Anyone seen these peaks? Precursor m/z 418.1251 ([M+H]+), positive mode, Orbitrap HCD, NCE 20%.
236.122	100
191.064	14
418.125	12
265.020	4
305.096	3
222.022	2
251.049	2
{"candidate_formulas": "C20H23N3O3S2 (-0.6 ppm), C14H24N7O2PS2 (+1.9 ppm), C17H21F2N3O5S (+2.0 ppm), C14H21Cl2N9O2 (-4.1 ppm); 92 CHNOPSFCl formulas within 5 ppm", "formula": "C20H23N3O3S2", "precursor_ion": "C20H24N3O3S2+", "fragments": "236.122 C12H18N3S+, 191.064 C10H11N2S+", "smiles": "CN(C)CCCN(C(=O)CS(=O)(=O)c1ccccc1)c1nc2ccccc2s1"}
